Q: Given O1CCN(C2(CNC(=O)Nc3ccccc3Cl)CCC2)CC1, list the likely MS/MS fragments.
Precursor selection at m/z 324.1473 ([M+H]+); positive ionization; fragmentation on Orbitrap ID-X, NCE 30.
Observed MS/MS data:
+++ (> 30 %): m/z 84.0806 / 171.1491 / 154.1224 / 324.1468 / 237.0788
++ (5–30 %): m/z 88.0755 / 197.1283 / 67.0541 / 171.0319
+ (≤ 5 %): m/z 126.0911
